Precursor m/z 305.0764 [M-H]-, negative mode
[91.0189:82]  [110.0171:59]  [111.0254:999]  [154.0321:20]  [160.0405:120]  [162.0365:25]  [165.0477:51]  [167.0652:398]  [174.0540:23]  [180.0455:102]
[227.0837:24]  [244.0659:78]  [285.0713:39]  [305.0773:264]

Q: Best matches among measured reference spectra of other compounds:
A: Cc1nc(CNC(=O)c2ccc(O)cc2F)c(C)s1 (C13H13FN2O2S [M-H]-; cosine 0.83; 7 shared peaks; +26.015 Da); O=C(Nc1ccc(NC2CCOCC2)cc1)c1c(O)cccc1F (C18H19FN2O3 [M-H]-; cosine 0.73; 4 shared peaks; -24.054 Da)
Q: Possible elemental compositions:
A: C15H15FN2O2S (-0.5 ppm), C12H14ClF3N4 (-7.3 ppm), C20H15ClO (+8.3 ppm); 61 CHNOPSFCl formulas within 10 ppm
Q: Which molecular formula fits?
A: C15H15FN2O2S
Q: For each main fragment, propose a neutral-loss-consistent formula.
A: 167.0652 C8H11N2S-, 160.0405 C9H6NO2-, 111.0254 C6H4FO-, 110.0171 C6H3FO-, 91.0189 C6H3O-
Q: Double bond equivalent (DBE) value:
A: 9
Q: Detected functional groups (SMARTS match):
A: amide; phenol; benzene ring; piperidine; thiazole; aryl fluoride
Q: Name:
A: 3-fluoro-2-[4-(1,3-thiazol-2-yl)piperidine-1-carbonyl]phenol
Q: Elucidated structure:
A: O=C(c1c(O)cccc1F)N1CCC(c2nccs2)CC1
Q: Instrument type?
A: Bruker timsTOF Pro 2
Q: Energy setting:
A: 40 eV
Q: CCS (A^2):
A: 170.7
